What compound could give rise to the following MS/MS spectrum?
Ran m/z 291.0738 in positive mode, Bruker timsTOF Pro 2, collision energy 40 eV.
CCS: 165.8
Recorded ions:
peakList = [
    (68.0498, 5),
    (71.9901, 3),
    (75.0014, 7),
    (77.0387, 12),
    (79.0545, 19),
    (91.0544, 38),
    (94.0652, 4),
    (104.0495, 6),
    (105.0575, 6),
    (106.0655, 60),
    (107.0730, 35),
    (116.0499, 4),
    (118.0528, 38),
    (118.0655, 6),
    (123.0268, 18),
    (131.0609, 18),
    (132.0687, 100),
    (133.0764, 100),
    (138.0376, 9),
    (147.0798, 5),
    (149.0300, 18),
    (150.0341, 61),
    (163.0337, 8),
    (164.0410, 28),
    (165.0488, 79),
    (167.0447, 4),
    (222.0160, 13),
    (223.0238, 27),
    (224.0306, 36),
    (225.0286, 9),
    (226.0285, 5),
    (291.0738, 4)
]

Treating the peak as [M+H]+ leaves a neutral of 291.0738 - 1.0073 = 290.0665 Da.
56 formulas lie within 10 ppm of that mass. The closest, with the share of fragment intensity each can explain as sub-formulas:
C13H14N4S2 +1.8 ppm, 98%
C10H15FN4OS2 -2.1 ppm, 97%
C11H16FN2O2PS +3.8 ppm, 90%
C10H12F2N4O2S +5.6 ppm, 99%
C9H14N4O5S -6.8 ppm, 90%
Candidate C13H14N4S2 preferred (+1.8 ppm, RDBE 9); candidates such as C10H12F2N4O2S achieve the same coverage only with more heteroatom kinds.
Subformula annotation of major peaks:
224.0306 C9H10N3S2+, loss of C4H5N
223.0238 C9H9N3S2+, loss of C4H6N
222.0160 C9H8N3S2+, loss of C4H7N
107.0730 C7H9N+, loss of C6H6N3S2
106.0655 C7H8N+, loss of C6H7N3S2
105.0575 C7H7N+, loss of C6H8N3S2
91.0544 C7H7+, loss of C6H8N4S2
79.0545 C6H7+, loss of C7H8N4S2
77.0387 C6H5+, loss of C7H10N4S2; phenyl
Which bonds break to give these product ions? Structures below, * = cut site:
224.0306 *Sc1nnc(Nc2cccc(C)c2)s1
223.0238 *Sc1nnc(Nc2cccc(C)c2)s1
222.0160 *Sc1nnc(Nc2cccc(C)c2)s1
107.0730 *Nc1cccc(C)c1
Formula C13H14N4S2 - structure Cc1cccc(Nc2nnc(SCCCC#N)s2)c1.
